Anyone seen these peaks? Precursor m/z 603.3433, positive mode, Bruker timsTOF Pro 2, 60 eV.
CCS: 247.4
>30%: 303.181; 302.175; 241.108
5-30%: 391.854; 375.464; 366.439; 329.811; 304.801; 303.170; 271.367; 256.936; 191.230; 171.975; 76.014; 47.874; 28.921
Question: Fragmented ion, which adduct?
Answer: [2M+H]+
Question: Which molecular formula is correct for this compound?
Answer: C18H23NO3
Question: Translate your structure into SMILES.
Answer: C1CC12CCN(C(=O)c1ccc(OC3CCOC3)cc1)CC2
